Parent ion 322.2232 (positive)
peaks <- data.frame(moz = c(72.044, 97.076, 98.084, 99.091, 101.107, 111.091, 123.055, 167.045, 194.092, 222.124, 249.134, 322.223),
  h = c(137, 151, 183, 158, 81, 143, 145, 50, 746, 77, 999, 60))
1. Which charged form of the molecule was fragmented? [M+H]+
2. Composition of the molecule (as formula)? C16H27N5O2
3. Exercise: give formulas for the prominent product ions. 249.134 C12H17N4O2+; 194.092 C9H12N3O2+; 98.084 C5H10N2+
4. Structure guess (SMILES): c1(C)cc(C(=O)N2CCN(C)CC2)nn1CC(=O)NCC(C)C
5. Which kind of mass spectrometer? Orbitrap ID-X
6. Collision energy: NCE 45
